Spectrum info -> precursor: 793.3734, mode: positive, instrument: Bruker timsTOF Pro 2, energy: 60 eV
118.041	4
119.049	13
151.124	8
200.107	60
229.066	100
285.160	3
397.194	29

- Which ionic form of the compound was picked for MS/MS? [2M+H]+
- Anyone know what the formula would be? C23H25FN2O3
- Functional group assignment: amide, lactam, benzene ring, piperidine, aryl fluoride
- Structure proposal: O=C(c1cccc(COc2cccc(F)c2)c1)N1CCC(N2CCCC2=O)CC1
